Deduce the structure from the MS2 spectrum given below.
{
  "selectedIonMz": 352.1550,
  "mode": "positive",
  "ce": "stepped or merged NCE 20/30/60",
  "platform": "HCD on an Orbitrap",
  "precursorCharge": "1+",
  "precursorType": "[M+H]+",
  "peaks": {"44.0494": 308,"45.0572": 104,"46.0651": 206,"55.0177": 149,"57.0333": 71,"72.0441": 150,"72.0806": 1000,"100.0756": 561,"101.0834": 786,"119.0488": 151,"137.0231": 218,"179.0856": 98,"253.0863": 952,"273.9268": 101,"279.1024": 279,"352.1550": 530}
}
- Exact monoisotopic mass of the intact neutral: 351.1471
- Precursor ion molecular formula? C21H22NO4+
- Proposed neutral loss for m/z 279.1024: C3H7NO
- Determine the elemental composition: C21H21NO4
- Anyone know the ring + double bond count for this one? 12
- Which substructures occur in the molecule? amide, benzene ring
- Elucidated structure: Cc1ccccc1-c1cc(=O)oc2cc(OC(C)C(=O)N(C)C)ccc12
- Which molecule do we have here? IMT1
